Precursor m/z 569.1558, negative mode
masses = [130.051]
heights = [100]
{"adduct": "[2M-H]-", "formula": "C13H13F2NO4", "groups": "carboxylic acid; amide; benzene ring; morpholine; aryl fluoride", "smiles": "O=C(O)C1CN(C(=O)Cc2c(F)cccc2F)CCO1", "name": "4-[2-(2,6-difluorophenyl)acetyl]morpholine-2-carboxylic acid", "instrument": "Bruker timsTOF Pro 2", "collision_energy": "60 eV", "ccs": "236.0"}
